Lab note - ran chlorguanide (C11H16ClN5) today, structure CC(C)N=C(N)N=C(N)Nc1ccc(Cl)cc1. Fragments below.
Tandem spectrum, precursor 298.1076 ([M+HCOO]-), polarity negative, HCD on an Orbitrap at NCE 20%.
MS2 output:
41.014;0.02
44.998;1.00
83.061;0.15
125.083;0.53
151.007;0.09
168.033;0.47
252.102;0.16
